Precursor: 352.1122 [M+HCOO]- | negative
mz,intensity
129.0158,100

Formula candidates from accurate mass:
C9H21Cl2F2N5 (-0.7 ppm), C12H16F3N3O3 (-1.2 ppm), C15H15F2N3O2 (+2.5 ppm), C14H20ClF2NO2 (-3.5 ppm); 37 CHNOPSFCl formulas within 10 ppm
Give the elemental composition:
C15H15F2N3O2
Anyone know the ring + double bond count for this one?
9
Suggested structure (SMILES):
O=C(NCCOc1ccc(F)c(F)c1)NCc1ccncc1
Instrument:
Bruker timsTOF Pro 2
CE:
20 eV
Collision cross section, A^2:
183.8
